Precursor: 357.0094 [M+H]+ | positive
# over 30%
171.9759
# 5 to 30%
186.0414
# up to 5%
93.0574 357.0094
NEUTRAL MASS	356.0021
FORMULA	C14H9BrN6O
FRAGMENTS	186.0414 C8H4N5O+; 171.9759 C6H7BrN+
CLASS	N-phenylureas
SMILES	N#Cc1ccc(NC(=O)Nc2ccccc2Br)c2n[nH]nc12
INSTRUMENT	Orbitrap ID-X
COLLISION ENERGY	20% (normalized)
